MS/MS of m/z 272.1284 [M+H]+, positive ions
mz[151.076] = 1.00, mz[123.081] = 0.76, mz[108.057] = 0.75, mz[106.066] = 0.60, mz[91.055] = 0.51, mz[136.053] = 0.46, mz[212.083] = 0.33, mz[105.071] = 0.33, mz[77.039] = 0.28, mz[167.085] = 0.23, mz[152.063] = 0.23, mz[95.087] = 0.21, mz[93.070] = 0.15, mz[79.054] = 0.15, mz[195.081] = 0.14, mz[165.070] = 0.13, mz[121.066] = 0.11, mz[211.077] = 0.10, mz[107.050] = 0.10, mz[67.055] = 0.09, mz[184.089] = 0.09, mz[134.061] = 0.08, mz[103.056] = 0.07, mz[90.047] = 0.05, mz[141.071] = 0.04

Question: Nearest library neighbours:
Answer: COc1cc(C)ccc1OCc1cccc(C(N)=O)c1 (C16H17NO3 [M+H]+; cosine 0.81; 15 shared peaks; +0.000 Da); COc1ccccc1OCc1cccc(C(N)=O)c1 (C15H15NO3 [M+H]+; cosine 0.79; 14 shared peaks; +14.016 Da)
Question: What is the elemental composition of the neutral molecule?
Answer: C16H17NO3
Question: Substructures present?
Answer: amide; methoxy; benzene ring
Question: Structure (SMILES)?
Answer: COc1cc(C)ccc1OCc1ccc(C(N)=O)cc1
Question: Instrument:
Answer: Bruker timsTOF Pro 2
Question: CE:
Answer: 40 eV
Question: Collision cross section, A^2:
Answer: 172.6
